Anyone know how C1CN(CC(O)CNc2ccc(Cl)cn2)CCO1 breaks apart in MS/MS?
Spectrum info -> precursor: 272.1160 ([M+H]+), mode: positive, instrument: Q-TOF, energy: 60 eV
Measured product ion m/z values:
mz 111.996 intens 100 C5H3ClN+
mz 141.022 intens 80 C6H6ClN2+
mz 100.077 intens 35 C5H10NO+
mz 76.018 intens 26 C5H2N+
mz 131.062 intens 14
mz 114.012 intens 10 C5H5ClN+
mz 78.034 intens 8 C5H4N+
mz 105.046 intens 7
mz 101.003 intens 5
mz 70.066 intens 4 C4H8N+
mz 94.065 intens 3 C6H8N+
mz 128.014 intens 2
mz 155.037 intens 2 C7H8ClN2+
CCS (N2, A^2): 158.8
